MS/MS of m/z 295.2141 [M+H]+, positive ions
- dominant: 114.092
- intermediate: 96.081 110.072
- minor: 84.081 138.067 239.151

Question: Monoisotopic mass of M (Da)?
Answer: 294.2056
Question: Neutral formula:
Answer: C15H26N4O2
Question: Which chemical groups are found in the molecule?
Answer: amide; alcohol; tertiary amine; piperidine; pyrazole
Question: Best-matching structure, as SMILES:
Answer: Cc1cc(NC(=O)CN2CCC(O)CC2)n(C(C)(C)C)n1
Question: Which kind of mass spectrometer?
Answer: Bruker timsTOF Pro 2
Question: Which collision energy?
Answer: 40 eV
Question: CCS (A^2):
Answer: 177.2
